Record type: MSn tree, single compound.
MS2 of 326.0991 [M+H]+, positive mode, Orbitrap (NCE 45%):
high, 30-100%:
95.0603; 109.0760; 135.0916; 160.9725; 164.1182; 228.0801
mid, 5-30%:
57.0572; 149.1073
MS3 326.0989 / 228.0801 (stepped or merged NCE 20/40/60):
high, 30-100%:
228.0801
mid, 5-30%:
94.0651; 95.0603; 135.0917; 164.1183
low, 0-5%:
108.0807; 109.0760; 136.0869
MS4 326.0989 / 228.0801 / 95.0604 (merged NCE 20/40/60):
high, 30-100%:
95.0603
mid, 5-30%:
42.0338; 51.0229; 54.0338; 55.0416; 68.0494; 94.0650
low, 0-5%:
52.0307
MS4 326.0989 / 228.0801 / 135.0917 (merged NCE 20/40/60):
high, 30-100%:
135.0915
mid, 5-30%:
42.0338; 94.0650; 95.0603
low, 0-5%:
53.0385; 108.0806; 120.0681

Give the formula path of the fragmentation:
C14H20N3O2S2+, minus C5H6S gives C9H14N3O2S+, minus C4H7NO2S gives C5H7N2+
C14H20N3O2S2+, minus C5H6S gives C9H14N3O2S+, minus CH3NO2S gives C8H11N2+
Question: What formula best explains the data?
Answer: C14H19N3O2S2
Question: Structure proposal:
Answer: Cc1ccc(S(=O)(=O)N2CCCC(c3ccn(C)n3)C2)s1
